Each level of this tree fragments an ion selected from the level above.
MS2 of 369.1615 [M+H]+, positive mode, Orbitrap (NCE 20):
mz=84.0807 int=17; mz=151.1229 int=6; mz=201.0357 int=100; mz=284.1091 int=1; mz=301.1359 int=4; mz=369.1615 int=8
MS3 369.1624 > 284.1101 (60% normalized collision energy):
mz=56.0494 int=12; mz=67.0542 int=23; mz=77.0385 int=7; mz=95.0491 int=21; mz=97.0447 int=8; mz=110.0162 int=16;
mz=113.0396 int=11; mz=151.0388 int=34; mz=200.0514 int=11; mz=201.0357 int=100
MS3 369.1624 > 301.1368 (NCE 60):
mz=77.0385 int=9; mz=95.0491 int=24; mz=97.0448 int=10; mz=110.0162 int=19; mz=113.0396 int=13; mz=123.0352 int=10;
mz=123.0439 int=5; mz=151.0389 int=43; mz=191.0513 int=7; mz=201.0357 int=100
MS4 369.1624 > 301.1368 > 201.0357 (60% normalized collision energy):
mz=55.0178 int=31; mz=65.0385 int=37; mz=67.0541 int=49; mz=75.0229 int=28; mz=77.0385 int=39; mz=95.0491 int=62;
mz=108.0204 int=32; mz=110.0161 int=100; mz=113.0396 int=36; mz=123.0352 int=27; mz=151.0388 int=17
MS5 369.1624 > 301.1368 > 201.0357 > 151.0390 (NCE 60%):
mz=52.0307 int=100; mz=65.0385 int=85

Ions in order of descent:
C18H23F2N2O4+ -(C4H7NO)-> C14H16F2NO3+
C18H23F2N2O4+ -(C4H4O)-> C14H19F2N2O3+ -(C5H12N2)-> C9H7F2O3+ -(CF2)-> C8H7O3+
Suggest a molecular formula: C18H22F2N2O4. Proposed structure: FC(F)Oc1cc(C(=O)N2CCC(NC(=O)C3CC3)CC2)ccc1OC.
